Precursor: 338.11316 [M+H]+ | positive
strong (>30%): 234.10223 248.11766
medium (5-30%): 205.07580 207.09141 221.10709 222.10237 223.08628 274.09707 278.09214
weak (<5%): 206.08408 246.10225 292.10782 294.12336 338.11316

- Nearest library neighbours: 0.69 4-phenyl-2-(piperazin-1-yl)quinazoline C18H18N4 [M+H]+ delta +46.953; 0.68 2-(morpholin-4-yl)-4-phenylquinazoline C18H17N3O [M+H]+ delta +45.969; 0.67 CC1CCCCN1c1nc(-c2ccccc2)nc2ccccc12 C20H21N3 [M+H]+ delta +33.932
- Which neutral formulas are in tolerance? C15H19ClF3NO2 (+0.7 ppm), C18H15N3O4 (-1.1 ppm), C14H19F3NO3P (+1.2 ppm), C11H20F4NO4P (-2.1 ppm), C12H24N3O2PS2 (+3.3 ppm); 33 CHNOPSFCl formulas within 5 ppm
- Neutral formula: C18H15N3O4
- Which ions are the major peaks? 248.11766 C16H14N3+; 234.10223 C15H12N3+; 207.09141 C14H11N2+
- Which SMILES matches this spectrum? O=C(O)CC(Nc1nc(-c2ccccc2)nc2ccccc12)C(=O)O
- MS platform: Orbitrap ID-X
- CE: NCE 45%
